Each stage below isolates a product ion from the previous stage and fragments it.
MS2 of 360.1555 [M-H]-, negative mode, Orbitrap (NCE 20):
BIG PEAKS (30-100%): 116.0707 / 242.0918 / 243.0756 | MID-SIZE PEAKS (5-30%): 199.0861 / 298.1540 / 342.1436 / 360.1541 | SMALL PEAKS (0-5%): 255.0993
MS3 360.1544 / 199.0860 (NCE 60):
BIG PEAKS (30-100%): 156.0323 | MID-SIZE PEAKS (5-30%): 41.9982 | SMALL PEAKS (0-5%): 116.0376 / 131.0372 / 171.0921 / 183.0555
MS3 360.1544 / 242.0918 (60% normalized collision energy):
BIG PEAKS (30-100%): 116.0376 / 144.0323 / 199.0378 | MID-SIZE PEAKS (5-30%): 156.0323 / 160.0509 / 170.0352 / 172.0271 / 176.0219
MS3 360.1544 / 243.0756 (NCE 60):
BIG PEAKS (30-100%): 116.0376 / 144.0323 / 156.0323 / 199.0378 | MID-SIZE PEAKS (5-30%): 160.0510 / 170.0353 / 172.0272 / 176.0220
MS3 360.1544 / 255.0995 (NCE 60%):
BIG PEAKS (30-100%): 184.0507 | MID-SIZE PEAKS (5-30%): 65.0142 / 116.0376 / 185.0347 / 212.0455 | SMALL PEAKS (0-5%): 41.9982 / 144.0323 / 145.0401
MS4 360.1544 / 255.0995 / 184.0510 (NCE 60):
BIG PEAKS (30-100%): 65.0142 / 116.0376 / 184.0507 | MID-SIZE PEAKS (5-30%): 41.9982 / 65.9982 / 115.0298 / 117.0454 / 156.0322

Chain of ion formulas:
C18H22N3O5-, minus C5H10O3 gives C13H12N3O2-
C18H22N3O5-, minus C5H11NO2 gives C13H11N2O3-
Q: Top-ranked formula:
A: C18H23N3O5
Q: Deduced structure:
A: CC(C)C(NC(=O)C(C(C)C)n1c(=O)[nH]c2ccccc2c1=O)C(=O)O
Q: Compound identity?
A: (S)-2-((S)-2-(2,4-dioxo-1,2-dihydroquinazolin-3(4H)-yl)-3-methylbutanamido)-3-methylbutanoic acid
